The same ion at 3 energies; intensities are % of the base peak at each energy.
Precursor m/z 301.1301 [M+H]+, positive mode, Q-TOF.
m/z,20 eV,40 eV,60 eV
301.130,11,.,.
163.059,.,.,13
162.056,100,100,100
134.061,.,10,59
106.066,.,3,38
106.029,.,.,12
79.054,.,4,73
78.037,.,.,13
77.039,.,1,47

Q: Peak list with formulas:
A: 162.056 C9H8NO2+; 134.061 C8H8NO+; 106.066 C7H8N+; 106.029 C6H4NO+
Q: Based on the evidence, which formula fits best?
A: C15H16N4O3
Q: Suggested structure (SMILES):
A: O=C(NCc1nc(C2CC2)no1)c1cc2c([nH]c1=O)CCC2
